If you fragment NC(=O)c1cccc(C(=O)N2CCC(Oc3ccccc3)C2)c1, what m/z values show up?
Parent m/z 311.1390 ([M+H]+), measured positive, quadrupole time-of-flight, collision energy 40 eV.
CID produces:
strong:
148.040 [C8H6NO2+]
medium:
120.045 [C7H6NO+] 92.050 [C6H6N+] 103.018 [C7H3O+]
weak:
75.024 [C6H3+]
Ion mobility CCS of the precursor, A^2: 176.7
